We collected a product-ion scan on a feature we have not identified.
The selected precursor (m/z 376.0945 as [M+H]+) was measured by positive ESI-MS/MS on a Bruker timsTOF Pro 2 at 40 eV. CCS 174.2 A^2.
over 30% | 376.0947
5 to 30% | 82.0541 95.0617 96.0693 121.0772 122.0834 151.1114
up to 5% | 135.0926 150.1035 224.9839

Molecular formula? C15H16F3N3O3S. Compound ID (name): N-({5H,6H,7H,8H-imidazo[1,2-a]pyridin-6-yl}methyl)-2-(trifluoromethoxy)benzene-1-sulfonamide. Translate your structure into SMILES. O=S(=O)(NCC1CCc2nccn2C1)c1ccccc1OC(F)(F)F.
